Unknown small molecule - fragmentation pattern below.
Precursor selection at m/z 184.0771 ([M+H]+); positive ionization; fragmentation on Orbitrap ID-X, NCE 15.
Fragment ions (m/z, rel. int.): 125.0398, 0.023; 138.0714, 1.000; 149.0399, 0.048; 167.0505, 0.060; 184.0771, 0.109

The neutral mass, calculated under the [M+H]+ assumption, is 184.0771 - 1.0073 = 183.0698 Da.
Candidate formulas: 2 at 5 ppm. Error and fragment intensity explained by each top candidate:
C9H10FNO2 +1.5 ppm, 96%
C6H11F2NO3 -4.8 ppm, 0%
Checked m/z 138.0714 again - fits C8H9FN+ under C9H10FNO2, nothing fits under C6H11F2NO3.
We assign C9H10FNO2, which fits the MS/MS peaks best (+1.5 ppm; RDBE = 5).
Observed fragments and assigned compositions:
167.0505 C9H8FO2+, loss of ammonia (H3N)
149.0399 C9H6FO+, loss of H5NO
138.0714 C8H9FN+, loss of formic acid (or H2O + CO) (CH2O2)
Substructure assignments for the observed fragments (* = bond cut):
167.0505 *C(Cc1ccc(F)cc1)C(=O)O
149.0399 *C(=O)C(*)Cc1ccc(F)cc1
138.0714 *C(N)Cc1ccc(F)cc1
We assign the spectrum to p-FLUOROPHENYLALANINE, formula C9H10FNO2, SMILES C(c1ccc(F)cc1)C(N)C(=O)O.
